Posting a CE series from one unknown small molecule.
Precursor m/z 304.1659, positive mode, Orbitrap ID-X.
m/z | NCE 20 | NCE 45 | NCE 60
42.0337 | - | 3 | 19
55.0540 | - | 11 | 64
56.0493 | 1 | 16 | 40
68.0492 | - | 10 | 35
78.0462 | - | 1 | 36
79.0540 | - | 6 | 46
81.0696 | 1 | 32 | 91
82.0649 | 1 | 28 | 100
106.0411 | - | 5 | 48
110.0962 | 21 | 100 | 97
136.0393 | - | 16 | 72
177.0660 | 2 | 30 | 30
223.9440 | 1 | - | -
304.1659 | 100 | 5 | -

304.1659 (C16H22N3O3+) rules the low-energy spectrum, and 82.0649 (C5H8N+) rules the high-energy one.
1. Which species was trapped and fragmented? [M+H]+
2. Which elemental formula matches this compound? C16H21N3O3
3. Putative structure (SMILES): CN(C(=O)Cc1ccc([N+](=O)[O-])cc1)C1CN2CCC1CC2
